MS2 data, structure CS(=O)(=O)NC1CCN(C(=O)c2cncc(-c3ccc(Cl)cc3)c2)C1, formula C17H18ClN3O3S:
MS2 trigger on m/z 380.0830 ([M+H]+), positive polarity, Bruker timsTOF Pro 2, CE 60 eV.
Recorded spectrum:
126.0473 (11), 152.0501 (31, C11H6N+), 153.0579 (61), 154.0652 (47, C11H8N+), 155.0726 (27), 161.0158 (31), 162.0136 (13), 188.0268 (100, C11H7ClN+), 189.0338 (64), 190.0298 (56), 203.0502 (28)
Collision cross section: 190.0
